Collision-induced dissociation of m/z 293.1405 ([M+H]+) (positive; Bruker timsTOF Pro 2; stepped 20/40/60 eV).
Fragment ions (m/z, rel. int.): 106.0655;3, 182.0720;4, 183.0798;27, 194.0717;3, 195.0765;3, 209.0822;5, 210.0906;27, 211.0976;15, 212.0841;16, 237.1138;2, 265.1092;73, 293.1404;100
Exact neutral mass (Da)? 292.1324
Formula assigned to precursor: C17H17N4O+
What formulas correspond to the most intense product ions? 265.1092 C15H13N4O+, 211.0976 C12H11N4+, 209.0822 C12H9N4+, 194.0717 C12H8N3+
Which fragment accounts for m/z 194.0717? C12H8N3+
Neutral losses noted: C2H4 (ethylene) to 265.1092
Determine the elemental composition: C17H16N4O
Degree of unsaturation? 12
functional_groups: amide; benzene ring; imidazole; pyrimidine
Output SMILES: c1cc(NC(=O)C2CCC2)ccc1-c1cn2cccnc2n1
Exam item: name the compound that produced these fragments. N-(4-{imidazo[1,2-a]pyrimidin-2-yl}phenyl)cyclobutanecarboxamide
